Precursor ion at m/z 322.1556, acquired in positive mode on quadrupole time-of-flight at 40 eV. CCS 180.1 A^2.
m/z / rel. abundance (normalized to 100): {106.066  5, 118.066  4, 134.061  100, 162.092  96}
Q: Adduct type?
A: [M+H]+
Q: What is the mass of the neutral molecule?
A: 321.1477
Q: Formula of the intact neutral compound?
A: C19H19N3O2
Q: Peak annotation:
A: 162.092 C10H12NO+, 134.061 C8H8NO+, 118.066 C8H8N+, 106.066 C7H8N+
Q: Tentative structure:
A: c1cc(C2OCCCC2NC(=O)c2ccc3[nH]ccc3c2)ccn1
